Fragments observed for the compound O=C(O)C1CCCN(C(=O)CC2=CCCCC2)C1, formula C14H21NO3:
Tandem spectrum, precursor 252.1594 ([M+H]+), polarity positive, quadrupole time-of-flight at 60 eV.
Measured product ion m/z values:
67.0554: 59
77.0392: 167
79.0549: 313
81.0706: 127
82.0286: 44
82.0660: 66
84.0815: 1000
91.0553: 46
93.0704: 89
95.0862: 307
97.0903: 24
112.0769: 69
